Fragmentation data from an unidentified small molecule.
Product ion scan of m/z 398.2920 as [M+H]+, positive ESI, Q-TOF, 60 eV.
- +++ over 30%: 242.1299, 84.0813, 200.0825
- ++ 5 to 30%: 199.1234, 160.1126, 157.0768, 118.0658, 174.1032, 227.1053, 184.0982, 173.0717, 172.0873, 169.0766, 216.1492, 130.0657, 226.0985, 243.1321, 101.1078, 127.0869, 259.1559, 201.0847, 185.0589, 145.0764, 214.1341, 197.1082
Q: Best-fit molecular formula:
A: C23H35N5O
Q: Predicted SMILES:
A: Cc1ccccc1-n1ncc(NC(=O)NC2CCN(C(C)(C)C)CC2)c1C(C)C
Q: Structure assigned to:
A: 1-(1-tert-butylpiperidin-4-yl)-3-[1-(2-methylphenyl)-5-(propan-2-yl)-1H-pyrazol-4-yl]urea
